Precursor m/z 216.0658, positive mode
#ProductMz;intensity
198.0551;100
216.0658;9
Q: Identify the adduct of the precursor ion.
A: [M+H]+
Q: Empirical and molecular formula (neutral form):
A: C12H9NO3
Q: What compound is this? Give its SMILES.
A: O=C(O)c1ncccc1Oc1ccccc1
Q: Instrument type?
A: Orbitrap ID-X
Q: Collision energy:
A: NCE 15
